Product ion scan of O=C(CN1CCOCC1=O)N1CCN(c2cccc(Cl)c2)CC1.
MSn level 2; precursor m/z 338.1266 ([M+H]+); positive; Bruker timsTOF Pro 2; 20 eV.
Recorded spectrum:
mass=338.1274;height=0.10 C16H21ClN3O3+
mass=197.0843;height=0.15 C10H14ClN2+
mass=142.0505;height=1.00 C6H8NO3+
mass=114.0554;height=0.31 C5H8NO2+
mass=86.0608;height=0.05 C4H8NO+
CCS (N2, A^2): 174.3
